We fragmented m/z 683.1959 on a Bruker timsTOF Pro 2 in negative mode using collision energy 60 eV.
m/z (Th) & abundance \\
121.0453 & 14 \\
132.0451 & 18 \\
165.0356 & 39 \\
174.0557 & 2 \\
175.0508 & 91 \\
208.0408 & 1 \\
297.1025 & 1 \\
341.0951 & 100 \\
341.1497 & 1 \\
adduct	[2M-H]-
neutral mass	342.1016
formula	C18H15FN2O4
precursor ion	C36H29F2N4O8-
smiles	Cc1ccc2oc(C(=O)NC(CC(=O)O)c3ccc(F)cc3)cc2n1
name	3-(4-fluorophenyl)-3-({5-methylfuro[3,2-b]pyridin-2-yl}formamido)propanoic acid
